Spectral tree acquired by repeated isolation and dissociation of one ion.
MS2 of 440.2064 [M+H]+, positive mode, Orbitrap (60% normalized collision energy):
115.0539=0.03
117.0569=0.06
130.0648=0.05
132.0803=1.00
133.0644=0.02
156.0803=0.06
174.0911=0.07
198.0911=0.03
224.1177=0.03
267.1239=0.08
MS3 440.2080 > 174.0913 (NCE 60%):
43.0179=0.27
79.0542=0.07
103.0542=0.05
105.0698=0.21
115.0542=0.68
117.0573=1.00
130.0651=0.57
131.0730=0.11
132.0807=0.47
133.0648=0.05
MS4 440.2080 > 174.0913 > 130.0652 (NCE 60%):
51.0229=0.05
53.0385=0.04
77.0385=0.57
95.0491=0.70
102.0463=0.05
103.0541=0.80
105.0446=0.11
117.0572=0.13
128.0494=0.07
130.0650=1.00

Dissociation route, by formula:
C26H26N5O2+ -(C15H14N4O)-> C11H12NO+ -(C2H4O)-> C9H8N+
Formula: C26H25N5O2
Smiles: CC(=O)N1CCC(NC(=O)c2cc(-c3ccccc3)nc3c2c(C)nn3C)c2ccccc21
